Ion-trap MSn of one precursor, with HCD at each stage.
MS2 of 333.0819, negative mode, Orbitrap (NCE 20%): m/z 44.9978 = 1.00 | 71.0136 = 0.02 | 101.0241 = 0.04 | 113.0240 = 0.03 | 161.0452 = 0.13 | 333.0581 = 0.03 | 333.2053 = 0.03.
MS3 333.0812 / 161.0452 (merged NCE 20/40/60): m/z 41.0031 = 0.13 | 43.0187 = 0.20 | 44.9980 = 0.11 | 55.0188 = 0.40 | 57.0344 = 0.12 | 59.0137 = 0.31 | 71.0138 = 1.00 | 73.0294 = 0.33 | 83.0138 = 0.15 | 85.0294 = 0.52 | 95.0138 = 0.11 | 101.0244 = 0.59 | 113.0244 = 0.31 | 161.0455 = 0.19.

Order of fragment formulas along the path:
C13H17O10-, minus C7H8O5 gives C6H9O5-
Adduct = [M+HCOO]-
Formula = C12H16O8
Smiles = Cc1occc(=O)c1OC1OC(CO)C(O)C(O)C1O
Name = Dianthoside
